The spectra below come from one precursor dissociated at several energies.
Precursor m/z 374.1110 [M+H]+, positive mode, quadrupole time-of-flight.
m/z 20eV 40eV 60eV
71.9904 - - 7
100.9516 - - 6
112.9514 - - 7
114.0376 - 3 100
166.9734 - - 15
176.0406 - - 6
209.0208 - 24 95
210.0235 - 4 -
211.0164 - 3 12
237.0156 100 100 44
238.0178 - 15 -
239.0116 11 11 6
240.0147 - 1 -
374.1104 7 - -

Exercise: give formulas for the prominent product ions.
237.0156 C10H9N2OS2+; 209.0208 C9H9N2S2+; 166.9734 C6H3N2S2+
What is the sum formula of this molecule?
C17H19N5OS2
Suggested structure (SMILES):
O=C(c1cc2sc(N3CCCC3)nc2s1)N1CCC(n2cccn2)C1
